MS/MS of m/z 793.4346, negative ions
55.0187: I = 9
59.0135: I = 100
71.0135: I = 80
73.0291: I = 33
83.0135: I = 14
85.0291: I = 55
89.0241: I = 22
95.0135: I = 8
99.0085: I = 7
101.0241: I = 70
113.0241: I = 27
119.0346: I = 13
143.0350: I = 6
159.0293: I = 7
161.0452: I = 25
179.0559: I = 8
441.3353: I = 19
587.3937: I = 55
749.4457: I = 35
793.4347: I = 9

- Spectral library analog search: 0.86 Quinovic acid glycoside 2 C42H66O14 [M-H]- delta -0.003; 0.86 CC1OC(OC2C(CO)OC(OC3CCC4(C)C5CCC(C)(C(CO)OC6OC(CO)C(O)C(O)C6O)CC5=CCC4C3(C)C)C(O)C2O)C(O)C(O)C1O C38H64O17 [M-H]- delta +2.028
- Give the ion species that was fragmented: [M-H]-
- Empirical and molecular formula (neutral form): C42H66O14
- Calculated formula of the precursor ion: C42H65O14-
- Assign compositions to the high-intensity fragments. 749.4457 C41H65O12-; 587.3937 C35H55O7-; 113.0241 C5H5O3-; 101.0241 C4H5O3-; 85.0291 C4H5O2-; 73.0291 C3H5O2-; 71.0135 C3H3O2-; 59.0135 C2H3O2-
- Which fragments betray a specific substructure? 113.0241 = hexuronic-acid or hexose ring fragment; 59.0135 = acetate or sugar cross-ring ion
- Ring/double-bond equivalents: 10
- Compound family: Lipids and lipid-like molecules > Prenol lipids > Terpene glycosides
- Annotated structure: CC1CCC2(C(=O)O)CCC3(C(=O)O)C(=CCC4C5(C)CCC(OC6OC(C)C(OC7OC(CO)C(O)C(O)C7O)C(O)C6O)C(C)(C)C5CCC43C)C2C1C
- Literature-reported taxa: Adina rubella
- MS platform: Orbitrap ID-X
- CE: merged NCE 20/30/60
